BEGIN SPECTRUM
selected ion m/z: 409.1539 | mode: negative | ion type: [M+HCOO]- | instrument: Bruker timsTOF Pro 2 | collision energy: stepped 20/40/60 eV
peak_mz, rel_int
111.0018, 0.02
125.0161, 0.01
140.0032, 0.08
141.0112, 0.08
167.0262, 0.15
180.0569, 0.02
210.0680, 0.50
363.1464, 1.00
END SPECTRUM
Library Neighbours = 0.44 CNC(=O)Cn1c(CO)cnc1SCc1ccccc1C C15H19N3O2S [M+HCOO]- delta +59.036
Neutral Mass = 364.1554
Candidate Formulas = C19H25ClN2O3 (+0.9 ppm), C17H21FN4O4 (+2.8 ppm), C13H27ClF2N2O5 (-5.4 ppm), C12H27F3N4OS2 (-5.9 ppm); 79 CHNOPSFCl formulas within 10 ppm
Formula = C19H25ClN2O3
Precursor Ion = C20H26ClN2O5-
Fragments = 363.1464 C19H24ClN2O3-, 210.0680 C11H13ClNO-, 167.0262 C9H8ClO-, 141.0112 C7H6ClO-, 140.0032 C7H5ClO-
Smiles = C=CC1OCCC1CNC(=O)N1CCOC(c2cccc(Cl)c2)C1C
